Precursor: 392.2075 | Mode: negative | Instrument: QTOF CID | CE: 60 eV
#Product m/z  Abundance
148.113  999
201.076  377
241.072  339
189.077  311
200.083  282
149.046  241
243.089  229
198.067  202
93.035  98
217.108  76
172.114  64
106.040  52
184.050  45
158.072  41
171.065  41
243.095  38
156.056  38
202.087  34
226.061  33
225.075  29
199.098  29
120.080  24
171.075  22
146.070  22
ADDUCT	[M-H]-
FORMULA	C22H27N5O2
FRAGMENTS	241.072 C12H9N4O2-, 201.076 C10H9N4O-, 148.113 C10H14N-
SMILES	CCc1cccc(CC)c1NC(=O)CCc1c(C)nc2c(C(N)=O)cnn2c1C
